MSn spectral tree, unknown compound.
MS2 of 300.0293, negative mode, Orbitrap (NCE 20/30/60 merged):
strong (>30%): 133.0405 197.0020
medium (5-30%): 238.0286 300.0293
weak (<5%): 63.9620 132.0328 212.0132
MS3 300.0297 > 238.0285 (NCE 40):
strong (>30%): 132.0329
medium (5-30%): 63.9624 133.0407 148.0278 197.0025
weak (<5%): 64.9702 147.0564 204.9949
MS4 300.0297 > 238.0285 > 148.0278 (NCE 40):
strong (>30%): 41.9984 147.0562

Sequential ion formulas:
C10H10N3O6S- -(CH2O3)-> C9H8N3O3S-
Adduct: [M-H]-
Formula: C10H11N3O6S
Smiles: O=C(O)C(CO)NS(=O)(=O)c1ccc2[nH]c(=O)[nH]c2c1
